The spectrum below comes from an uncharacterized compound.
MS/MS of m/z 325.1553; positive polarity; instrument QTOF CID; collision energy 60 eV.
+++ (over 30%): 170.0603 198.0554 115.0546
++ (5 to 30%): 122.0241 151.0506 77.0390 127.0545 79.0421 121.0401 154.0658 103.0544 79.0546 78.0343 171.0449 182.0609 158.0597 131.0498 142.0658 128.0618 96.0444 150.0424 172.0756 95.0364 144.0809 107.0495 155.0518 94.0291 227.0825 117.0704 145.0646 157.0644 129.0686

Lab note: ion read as [M+H]+, so M = 325.1553 - 1.0073 = 324.1480 Da.
Neutral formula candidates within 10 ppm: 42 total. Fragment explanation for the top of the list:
C12H20N8OS -0.2 ppm, 92%
C19H20N2O3 +1.9 ppm, 98%
C13H21N6O2P +5.1 ppm, 82%
C12H17FN8O2 +6.7 ppm, 84%
Formula C19H20N2O3 matches the most product ion signal (+1.9 ppm, 11 rings plus double bonds).
Explaining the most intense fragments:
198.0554 C12H8NO2+, loss of C7H13NO
170.0603 C11H8NO+, loss of C8H13NO2
151.0506 C7H7N2O2+, loss of C12H14O
122.0241 C6H4NO2+, loss of C13H17NO
121.0401 C6H5N2O+, loss of C13H16O2
79.0421 C5H5N+, loss of C14H16NO3
77.0390 C6H5+, loss of C13H16N2O3; phenyl
Annotated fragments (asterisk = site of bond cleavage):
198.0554 *C(=O)c1cnccc1Oc1ccccc1
170.0603 *c1cnccc1Oc1ccccc1
122.0241 *Oc1ccncc1C(*)=O
79.0421 *c1ccncc1*
Assigned: 3-[3-(oxolan-3-yl)azetidine-1-carbonyl]-4-phenoxypyridine / C19H20N2O3 / O=C(c1cnccc1Oc1ccccc1)N1CC(C2CCOC2)C1
